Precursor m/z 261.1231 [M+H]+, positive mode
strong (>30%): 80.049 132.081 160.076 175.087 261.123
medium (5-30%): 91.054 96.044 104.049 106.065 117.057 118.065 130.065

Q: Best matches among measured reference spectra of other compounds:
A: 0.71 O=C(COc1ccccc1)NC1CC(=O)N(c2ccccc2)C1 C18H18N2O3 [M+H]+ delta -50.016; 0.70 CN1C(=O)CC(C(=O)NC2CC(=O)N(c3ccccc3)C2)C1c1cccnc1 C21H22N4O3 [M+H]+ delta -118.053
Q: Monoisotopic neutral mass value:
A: 260.1161
Q: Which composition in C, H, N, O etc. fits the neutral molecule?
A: C14H16N2O3
Q: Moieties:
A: carboxylic acid, lactam, pyridine
Q: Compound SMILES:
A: O=C(O)C1CCC(=O)N(C2CC2)C1c1ccncc1
Q: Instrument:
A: Orbitrap ID-X, MSn scans merged into one pseudo-MS2
Q: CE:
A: stepped or merged NCE 20/40/45/60
